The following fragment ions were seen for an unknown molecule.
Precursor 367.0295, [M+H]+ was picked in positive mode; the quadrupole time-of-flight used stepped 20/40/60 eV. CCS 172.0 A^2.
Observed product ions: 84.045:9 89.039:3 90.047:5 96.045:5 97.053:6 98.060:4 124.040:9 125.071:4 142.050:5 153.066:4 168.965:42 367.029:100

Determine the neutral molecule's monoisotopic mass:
366.0215
Molecular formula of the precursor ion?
C15H16BrN2O4+
What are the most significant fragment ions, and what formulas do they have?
168.965 C7H6Br+; 153.066 C7H9N2O2+; 124.040 C6H6NO2+; 98.060 C5H8NO+; 97.053 C5H7NO+; 96.045 C5H6NO+; 90.047 C7H6+; 84.045 C4H6NO+
Looking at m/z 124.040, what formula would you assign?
C6H6NO2+
What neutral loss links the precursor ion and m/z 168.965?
C8H10N2O4
Predicted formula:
C15H15BrN2O4
IHD?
9
Functional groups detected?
carboxylic acid, amide, benzene ring, aryl bromide
2D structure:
Cc1nc(C)c(C(=O)N(CC(=O)O)Cc2cccc(Br)c2)o1
